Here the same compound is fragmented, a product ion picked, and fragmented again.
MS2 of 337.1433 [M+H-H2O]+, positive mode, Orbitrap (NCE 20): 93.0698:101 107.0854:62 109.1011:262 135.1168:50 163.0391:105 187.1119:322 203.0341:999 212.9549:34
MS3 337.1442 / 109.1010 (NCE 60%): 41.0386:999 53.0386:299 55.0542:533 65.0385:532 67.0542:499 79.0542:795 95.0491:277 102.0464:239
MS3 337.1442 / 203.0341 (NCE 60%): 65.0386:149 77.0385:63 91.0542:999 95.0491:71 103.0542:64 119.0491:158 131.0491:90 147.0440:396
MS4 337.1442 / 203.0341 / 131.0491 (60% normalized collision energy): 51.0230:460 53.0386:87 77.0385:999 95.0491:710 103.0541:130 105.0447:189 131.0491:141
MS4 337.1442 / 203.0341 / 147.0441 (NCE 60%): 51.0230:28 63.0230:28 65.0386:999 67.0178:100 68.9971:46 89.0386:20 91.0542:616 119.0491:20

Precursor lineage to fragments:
C21H21O4+, minus C13H8O4 gives C8H13+
C21H21O4+, minus C10H14 gives C11H7O4+, minus C2O2 gives C9H7O2+
- Identify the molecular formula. C21H22O5
- Putative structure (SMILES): CC(C)=CC(O)CC(C)=CCOc1c2ccoc2cc2oc(=O)ccc12
- Identity: Notopterol
